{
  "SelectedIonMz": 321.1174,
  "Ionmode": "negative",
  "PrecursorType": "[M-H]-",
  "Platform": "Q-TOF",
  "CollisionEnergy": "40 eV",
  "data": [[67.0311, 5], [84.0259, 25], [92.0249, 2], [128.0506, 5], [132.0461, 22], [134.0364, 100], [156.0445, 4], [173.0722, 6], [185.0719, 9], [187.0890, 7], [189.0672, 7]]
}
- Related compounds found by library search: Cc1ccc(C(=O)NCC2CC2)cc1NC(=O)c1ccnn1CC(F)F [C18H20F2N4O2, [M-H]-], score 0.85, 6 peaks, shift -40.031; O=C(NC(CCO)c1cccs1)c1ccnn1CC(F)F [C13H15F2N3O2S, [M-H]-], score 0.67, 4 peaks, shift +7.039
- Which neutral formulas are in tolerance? C15H16F2N4O2 (+1.7 ppm), C14H21ClF2N2O2 (-4.0 ppm), C8H21F3N6S2 (+7.9 ppm); 51 CHNOPSFCl formulas within 10 ppm
- Determine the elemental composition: C15H16F2N4O2
- Annotation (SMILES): c1cc(C(=O)Nc2cc(C(=O)NC)ccc2C)n(CC(F)F)n1
